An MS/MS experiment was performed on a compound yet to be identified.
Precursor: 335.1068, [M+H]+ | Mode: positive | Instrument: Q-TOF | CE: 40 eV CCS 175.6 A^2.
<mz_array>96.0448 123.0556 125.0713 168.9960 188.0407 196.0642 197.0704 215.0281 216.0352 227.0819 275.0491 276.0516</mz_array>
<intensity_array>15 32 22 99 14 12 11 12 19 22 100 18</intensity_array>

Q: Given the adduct [M+H]+, what is the neutral mass? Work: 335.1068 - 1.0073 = 334.0995 Da.
10 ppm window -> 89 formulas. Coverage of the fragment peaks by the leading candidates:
C9H18N8O2S2 +0.3 ppm, 81%
C16H16ClFN4O -0.4 ppm, 87%
C16H18N2O4S +2.4 ppm, 95%
Fragment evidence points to C16H18N2O4S; deviation +2.4 ppm, 9 rings plus double bonds.
MS2 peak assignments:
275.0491 C13H11N2O3S+, loss of C3H8O
227.0819 C13H11N2O2+, loss of C3H8O2S
168.9960 C7H5O3S+, loss of C9H14N2O
125.0713 C6H9N2O+, loss of C10H10O3S
123.0556 C6H7N2O+, loss of C10H12O3S
What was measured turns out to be COc1ccc(NC(=O)c2ccccc2S(=O)(=O)C(C)C)cn1, i.e. C16H18N2O4S.
